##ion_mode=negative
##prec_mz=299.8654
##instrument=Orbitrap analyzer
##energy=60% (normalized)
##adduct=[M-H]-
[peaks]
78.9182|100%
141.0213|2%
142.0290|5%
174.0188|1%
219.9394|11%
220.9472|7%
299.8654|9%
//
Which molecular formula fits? C9H5Br2NO. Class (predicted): Organoheterocyclic compounds / Indoles and derivatives. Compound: 5,6-Dibromo-1H-indole-3-carbaldehyde. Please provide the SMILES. O=Cc1c[nH]c2cc(Br)c(Br)cc12.
